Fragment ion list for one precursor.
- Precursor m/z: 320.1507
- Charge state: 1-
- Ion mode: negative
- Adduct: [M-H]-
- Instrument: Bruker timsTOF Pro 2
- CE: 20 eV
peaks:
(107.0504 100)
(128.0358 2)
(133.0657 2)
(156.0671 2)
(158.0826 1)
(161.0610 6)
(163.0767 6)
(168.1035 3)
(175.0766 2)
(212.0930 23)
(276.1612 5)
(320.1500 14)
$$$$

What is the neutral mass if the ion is [M-H]-? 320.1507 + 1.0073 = 321.1580 Da.
Of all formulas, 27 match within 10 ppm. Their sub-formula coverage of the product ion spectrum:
C10H23N7O3S -1.0 ppm, 95%
C17H23NO5 +1.1 ppm, 100%
C15H25F2NO2S +1.8 ppm, 95%
Most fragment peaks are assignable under C17H23NO5, so it is kept (+1.1 ppm, RDBE 7).
Subformula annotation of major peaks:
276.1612 C16H22NO3-, loss of carbon dioxide (CO2)
212.0930 C10H14NO4-, loss of C7H8O
168.1035 C9H14NO2-, loss of C8H8O3
163.0767 C10H11O2-, loss of C7H11NO3
161.0610 C10H9O2-, loss of C7H13NO3
107.0504 C7H7O-, loss of C10H15NO4
For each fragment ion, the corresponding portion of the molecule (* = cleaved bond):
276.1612 *CN(C(=O)C(C)Oc1cccc(C)c1)C1CCOCC1
212.0930 *C(C)C(=O)N(CC(=O)O)C1CCOCC1
168.1035 *CN(C(=O)C(*)C)C1CCOCC1
163.0767 *C(=O)C(C)Oc1cccc(C)c1
We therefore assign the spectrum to Cc1cccc(OC(C)C(=O)N(CC(=O)O)C2CCOCC2)c1, a compound of formula C17H23NO5.
